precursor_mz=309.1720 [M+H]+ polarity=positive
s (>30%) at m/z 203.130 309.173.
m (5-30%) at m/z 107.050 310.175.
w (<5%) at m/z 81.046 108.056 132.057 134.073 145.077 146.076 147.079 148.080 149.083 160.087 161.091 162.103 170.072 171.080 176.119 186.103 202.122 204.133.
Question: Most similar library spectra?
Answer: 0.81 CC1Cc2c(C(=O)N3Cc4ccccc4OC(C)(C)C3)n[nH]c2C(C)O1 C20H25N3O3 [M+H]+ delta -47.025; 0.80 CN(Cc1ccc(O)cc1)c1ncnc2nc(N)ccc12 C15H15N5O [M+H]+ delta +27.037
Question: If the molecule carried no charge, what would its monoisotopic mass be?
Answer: 308.1637
Question: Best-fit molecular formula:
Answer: C18H20N4O
Question: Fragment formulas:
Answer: 203.130 C11H15N4+, 132.057 C7H6N3+, 107.050 C7H7O+
Question: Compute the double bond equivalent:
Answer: 11
Question: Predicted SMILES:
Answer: Cc1nc(N2Cc3ccccc3OC(C)(C)C2)c2cc[nH]c2n1
Question: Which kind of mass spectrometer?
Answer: Bruker timsTOF Pro 2
Question: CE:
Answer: stepped 20/40/60 eV
